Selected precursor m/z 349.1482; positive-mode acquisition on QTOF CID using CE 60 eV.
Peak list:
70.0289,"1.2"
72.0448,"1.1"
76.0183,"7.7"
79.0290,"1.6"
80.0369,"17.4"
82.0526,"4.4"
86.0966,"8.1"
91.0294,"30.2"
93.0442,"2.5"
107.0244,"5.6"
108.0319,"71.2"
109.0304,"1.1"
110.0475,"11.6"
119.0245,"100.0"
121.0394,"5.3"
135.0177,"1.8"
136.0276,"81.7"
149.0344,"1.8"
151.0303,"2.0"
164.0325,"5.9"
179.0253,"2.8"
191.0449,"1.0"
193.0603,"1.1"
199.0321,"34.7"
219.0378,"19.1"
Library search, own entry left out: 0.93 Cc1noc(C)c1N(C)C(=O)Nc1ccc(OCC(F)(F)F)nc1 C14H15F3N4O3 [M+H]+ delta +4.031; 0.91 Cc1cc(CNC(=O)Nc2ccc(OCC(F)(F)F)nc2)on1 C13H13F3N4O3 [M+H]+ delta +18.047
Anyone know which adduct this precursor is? [M+H]+
Monoisotopic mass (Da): 348.1409
Neutral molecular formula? C14H19F3N4O3
Ion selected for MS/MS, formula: C14H20F3N4O3+
Top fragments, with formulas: 219.0378 C8H6F3N2O2+; 119.0245 C6H3N2O+; 108.0319 C5H4N2O+; 91.0294 C5H3N2+; 80.0369 C4H4N2+
Rings/DBs: 6
Identify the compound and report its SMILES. CCCNC(=O)C(C)NC(=O)Nc1ccc(OCC(F)(F)F)nc1
